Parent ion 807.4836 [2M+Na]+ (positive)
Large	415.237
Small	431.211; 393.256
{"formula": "C22H33FN2O3", "instrument": "Bruker timsTOF Pro 2", "collision_energy": "stepped 20/40/60 eV", "ccs": "275.9"}
